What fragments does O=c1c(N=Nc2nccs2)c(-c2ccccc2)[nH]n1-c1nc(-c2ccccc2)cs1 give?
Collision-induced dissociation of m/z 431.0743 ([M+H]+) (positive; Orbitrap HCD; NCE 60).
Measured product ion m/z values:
91.0542 (4)
104.0494 (23)
129.0335 (100)
134.0185 (3)
135.0264 (5)
160.0216 (11) [C9H6NS+]
187.0325 (18)
262.0685 (5)
